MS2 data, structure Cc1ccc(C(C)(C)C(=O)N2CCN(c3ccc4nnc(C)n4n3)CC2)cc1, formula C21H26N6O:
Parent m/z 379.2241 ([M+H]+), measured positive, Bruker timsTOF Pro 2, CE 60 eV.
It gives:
93.070:16%; 105.070:100%; 121.076:16%; 122.076:13%
133.102:49%; 135.067:100%; 162.078:92%; 176.094:73%
189.093:17%; 190.109:69%; 217.120:40%
Collision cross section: 195.5
